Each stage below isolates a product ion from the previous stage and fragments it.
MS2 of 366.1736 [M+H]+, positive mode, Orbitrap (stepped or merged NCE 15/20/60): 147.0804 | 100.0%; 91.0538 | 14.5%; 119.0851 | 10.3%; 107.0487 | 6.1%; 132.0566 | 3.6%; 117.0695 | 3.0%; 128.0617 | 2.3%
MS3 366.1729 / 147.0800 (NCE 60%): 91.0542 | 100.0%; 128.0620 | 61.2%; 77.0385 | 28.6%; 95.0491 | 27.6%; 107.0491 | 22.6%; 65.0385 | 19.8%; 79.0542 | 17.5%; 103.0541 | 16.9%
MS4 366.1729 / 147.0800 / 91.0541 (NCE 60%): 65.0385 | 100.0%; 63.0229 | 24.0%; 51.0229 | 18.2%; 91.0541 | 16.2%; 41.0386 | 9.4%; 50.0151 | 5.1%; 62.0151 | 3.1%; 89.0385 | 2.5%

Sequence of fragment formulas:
C19H28NO4S+, minus C9H17NO3S gives C10H11O+, minus C3H4O gives C7H7+
Formula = C19H27NO4S
Smiles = CCOC1CC2(CCN(S(=O)(=O)CCc3ccc4c(c3)CCO4)C2)C1
